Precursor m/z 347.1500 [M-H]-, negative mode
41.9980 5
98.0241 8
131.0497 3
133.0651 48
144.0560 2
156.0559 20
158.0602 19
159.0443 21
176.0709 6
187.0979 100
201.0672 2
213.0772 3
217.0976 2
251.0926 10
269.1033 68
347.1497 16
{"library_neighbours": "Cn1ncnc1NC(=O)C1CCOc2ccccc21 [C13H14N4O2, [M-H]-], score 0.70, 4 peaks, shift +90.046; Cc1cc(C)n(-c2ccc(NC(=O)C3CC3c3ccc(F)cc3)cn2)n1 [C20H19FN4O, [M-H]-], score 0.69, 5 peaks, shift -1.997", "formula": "C20H20N4O2", "groups": "amide, ketone, benzene ring, pyridine, pyrazole", "smiles": "Cn1cc(-c2ncccc2CNC(=O)CCC(=O)c2ccccc2)cn1", "instrument": "Orbitrap ID-X", "collision_energy": "NCE 30%"}
